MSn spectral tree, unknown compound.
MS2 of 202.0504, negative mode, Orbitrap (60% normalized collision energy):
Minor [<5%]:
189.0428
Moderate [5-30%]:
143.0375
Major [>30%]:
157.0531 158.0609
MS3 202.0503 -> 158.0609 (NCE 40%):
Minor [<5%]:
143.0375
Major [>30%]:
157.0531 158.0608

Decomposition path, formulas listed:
C11H8NO3- -(CO2)-> C10H8NO-
Which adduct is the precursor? [M-H]-
MolecularFormula: C11H9NO3
Elucidated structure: Cc1cccc2c(=O)c(C(=O)O)c[nH]c12
